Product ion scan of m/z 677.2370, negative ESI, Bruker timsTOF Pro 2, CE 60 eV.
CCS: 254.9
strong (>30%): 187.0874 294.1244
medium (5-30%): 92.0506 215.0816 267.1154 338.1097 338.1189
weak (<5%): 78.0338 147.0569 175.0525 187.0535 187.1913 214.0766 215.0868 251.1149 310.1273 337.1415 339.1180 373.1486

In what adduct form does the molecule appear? [2M-H]-
Determine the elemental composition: C18H17N3O4
Structure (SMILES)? CC1CC(NC(=O)c2ccc(C(=O)O)nc2)C(=O)N1c1ccccc1
